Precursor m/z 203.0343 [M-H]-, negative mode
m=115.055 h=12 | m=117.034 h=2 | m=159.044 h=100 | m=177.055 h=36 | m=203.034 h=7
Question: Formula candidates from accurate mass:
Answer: C5H9N4O3P (+1.7 ppm), C12H9FS (+3.3 ppm), C11H8O4 (-3.3 ppm); 6 CHNOPSFCl formulas within 5 ppm
Question: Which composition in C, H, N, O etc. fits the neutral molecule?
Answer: C11H8O4
Question: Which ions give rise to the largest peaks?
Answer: 159.044 C10H7O2-; 115.055 C9H7-
Question: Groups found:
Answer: carboxylic acid; benzene ring
Question: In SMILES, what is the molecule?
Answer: Cc1c(C(=O)O)oc(=O)c2ccccc12
Question: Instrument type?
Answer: Orbitrap ID-X
Question: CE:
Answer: NCE 15
